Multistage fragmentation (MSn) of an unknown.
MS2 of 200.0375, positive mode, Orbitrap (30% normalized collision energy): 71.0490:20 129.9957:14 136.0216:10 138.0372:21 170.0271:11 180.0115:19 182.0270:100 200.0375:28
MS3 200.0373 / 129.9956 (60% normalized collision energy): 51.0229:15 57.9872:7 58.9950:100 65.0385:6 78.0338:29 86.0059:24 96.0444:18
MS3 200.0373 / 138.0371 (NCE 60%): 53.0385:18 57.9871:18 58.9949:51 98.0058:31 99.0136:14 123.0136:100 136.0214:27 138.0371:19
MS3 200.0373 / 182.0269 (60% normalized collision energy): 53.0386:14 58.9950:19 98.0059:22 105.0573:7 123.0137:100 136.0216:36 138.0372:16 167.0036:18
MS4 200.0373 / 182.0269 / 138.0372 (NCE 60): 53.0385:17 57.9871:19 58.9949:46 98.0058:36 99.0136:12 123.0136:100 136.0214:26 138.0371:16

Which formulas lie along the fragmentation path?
C8H10NO3S+, minus C4H6O gives C4H4NO2S+
C8H10NO3S+, minus CH2O3 gives C7H8NS+
C8H10NO3S+, minus H2O gives C8H8NO2S+, minus CO2 gives C7H8NS+
{"adduct": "[M+H]+", "formula": "C8H9NO3S", "smiles": "O=C(O)c1cnc(C2CCCO2)s1", "name": "2-(oxolan-2-yl)-1,3-thiazole-5-carboxylic acid"}
